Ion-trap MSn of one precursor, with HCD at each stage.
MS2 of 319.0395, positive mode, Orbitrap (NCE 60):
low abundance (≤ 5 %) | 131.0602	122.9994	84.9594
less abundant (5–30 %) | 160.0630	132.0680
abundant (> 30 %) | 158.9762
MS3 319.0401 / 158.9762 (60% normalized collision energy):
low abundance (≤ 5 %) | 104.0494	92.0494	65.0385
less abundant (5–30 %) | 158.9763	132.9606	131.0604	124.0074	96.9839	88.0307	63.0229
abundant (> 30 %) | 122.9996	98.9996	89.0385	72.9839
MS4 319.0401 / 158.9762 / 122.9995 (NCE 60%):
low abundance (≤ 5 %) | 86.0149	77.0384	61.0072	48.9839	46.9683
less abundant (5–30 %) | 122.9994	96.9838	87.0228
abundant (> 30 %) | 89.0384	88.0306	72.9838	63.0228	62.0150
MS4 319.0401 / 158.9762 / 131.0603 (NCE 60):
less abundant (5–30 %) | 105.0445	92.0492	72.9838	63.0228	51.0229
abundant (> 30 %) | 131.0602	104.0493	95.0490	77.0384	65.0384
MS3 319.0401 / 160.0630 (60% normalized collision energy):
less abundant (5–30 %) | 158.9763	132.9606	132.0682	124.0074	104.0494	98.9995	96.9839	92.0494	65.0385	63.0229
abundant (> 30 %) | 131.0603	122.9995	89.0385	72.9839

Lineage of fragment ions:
C16H13Cl2N2O+, minus C9H8N2O gives C7H5Cl2+, minus ClH gives C7H4Cl+
C16H13Cl2N2O+, minus C7H5Cl2 gives C9H8N2O+
{"adduct": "[M+H]+", "formula": "C16H12Cl2N2O", "smiles": "Cc1nc2ccccc2n(Cc2c(Cl)cccc2Cl)c1=O"}
